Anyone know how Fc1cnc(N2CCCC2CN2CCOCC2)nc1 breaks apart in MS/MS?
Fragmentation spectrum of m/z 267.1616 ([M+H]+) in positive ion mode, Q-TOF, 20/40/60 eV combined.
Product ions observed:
ABUNDANT [over 30%]: [180.094 [C9H11FN3+] 267.162 [C13H20FN4O+] 152.062 [C7H7FN3+]]
LESS ABUNDANT [5 to 30%]: [126.047 [C5H5FN3+] 97.020 [C4H2FN2+] 124.031 [C5H3FN3+]]
LOW ABUNDANCE [up to 5%]: [138.047 [C6H5FN3+] 114.047 [C4H5FN3+] 99.036 [C4H4FN2+]]
